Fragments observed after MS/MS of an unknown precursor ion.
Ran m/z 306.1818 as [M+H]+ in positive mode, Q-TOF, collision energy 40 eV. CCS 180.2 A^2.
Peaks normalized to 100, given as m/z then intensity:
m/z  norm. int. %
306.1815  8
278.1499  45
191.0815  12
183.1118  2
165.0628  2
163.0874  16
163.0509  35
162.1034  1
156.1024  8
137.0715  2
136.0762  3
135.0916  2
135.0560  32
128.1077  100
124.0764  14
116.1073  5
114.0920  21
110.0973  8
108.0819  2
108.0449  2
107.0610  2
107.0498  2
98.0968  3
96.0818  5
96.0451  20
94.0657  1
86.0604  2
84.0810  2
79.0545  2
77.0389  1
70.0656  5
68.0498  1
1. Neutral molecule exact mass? 305.1739
2. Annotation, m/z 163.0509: C8H7N2O2+
3. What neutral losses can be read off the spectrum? C2H4 (ethylene) to 278.1499
4. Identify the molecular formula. C16H23N3O3
5. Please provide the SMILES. CC1CN(C(=O)Cn2cnc(C3CCC3)cc2=O)CC(C)O1
